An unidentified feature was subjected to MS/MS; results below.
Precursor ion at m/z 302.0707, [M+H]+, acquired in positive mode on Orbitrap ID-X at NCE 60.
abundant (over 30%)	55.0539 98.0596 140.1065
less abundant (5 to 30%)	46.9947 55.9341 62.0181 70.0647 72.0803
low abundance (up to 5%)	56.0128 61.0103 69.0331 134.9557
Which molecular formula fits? C14H17Cl2NO2
Suggested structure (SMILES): O=C(CCCOc1ccc(Cl)cc1Cl)N1CCCC1
